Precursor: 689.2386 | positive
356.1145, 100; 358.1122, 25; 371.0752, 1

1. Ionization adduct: [2M+Na]+
2. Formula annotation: C17H20ClN3O2
3. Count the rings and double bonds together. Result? 9
4. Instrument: Bruker timsTOF Pro 2
5. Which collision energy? 40 eV
6. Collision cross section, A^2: 262.9
